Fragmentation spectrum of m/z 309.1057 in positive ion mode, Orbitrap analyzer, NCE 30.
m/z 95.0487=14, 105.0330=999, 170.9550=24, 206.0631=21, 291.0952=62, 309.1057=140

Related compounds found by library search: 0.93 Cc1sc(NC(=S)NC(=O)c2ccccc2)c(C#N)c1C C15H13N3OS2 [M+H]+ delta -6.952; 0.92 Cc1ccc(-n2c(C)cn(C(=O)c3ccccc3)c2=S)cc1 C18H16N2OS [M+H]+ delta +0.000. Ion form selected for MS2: [M+H]+. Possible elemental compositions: C18H16N2OS (+0.3 ppm), C10H18ClFN6S (-0.6 ppm), C10H20N4O3S2 (+2.4 ppm); 22 CHNOPSFCl formulas within 5 ppm. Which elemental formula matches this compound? C18H16N2OS. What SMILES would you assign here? c1(-c2csc(NC(=O)c3ccccc3)n2)ccc(C)cc1C. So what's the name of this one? INH1.
